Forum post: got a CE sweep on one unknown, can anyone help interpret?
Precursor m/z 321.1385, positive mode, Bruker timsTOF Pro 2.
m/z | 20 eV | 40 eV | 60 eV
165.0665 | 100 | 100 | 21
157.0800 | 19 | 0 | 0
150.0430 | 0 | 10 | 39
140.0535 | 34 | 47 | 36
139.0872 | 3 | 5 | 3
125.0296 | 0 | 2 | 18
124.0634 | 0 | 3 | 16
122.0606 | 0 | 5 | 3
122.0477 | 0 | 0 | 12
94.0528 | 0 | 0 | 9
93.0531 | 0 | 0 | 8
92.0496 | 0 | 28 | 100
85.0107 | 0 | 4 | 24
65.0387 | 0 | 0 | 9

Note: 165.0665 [C8H9N2O2+] is the top peak at low CE, replaced by 92.0496 [C6H6N+] once the energy is high.
Adduct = [M+H]+
Fragments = 165.0665 C8H9N2O2+, 157.0800 C7H13N2S+, 150.0430 C7H6N2O2+, 140.0535 C7H10NS+, 125.0296 C6H7NS+, 124.0634 C6H8N2O+, 122.0477 C6H6N2O+, 92.0496 C6H6N+
Formula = C15H20N4O2S
Smiles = CCc1nc(C(C)NC(=O)Nc2nc(C)ccc2OC)cs1
